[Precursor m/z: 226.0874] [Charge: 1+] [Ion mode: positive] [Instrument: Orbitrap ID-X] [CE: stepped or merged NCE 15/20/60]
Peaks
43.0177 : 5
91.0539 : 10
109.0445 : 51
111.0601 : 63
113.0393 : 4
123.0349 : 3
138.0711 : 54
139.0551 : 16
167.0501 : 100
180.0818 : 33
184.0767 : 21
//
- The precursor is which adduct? [M+H]+
- What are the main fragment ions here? 180.0818 C10H11FNO+; 167.0501 C9H8FO2+; 138.0711 C8H9FN+; 111.0601 C7H8F+; 109.0445 C7H6F+
- Structurally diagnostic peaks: 109.0445 = fluorobenzyl; 91.0539 = benzyl/tropylium
- What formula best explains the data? C11H12FNO3
- double_bond_equivalents: 6
- Predicted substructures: carboxylic acid; amide; benzene ring; aryl fluoride
- Translate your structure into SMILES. CC(=O)NC(C(=O)O)c1ccc(F)c(C)c1
